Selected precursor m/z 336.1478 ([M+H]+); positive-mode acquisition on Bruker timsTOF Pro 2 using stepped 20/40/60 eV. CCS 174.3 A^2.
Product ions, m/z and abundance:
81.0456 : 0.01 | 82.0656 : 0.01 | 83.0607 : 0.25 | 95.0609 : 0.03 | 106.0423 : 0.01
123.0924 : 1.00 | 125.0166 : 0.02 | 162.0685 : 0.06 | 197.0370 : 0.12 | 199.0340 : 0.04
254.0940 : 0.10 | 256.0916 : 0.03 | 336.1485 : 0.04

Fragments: 254.0940 C13H17ClNO2+, 197.0370 C10H10ClO2+, 123.0924 C7H11N2+, 95.0609 C5H7N2+, 83.0607 C4H7N2+
Formula: C17H22ClN3O2
Smiles: CCC(NCCc1cc(Cl)c2c(c1)OCCO2)c1nccn1C
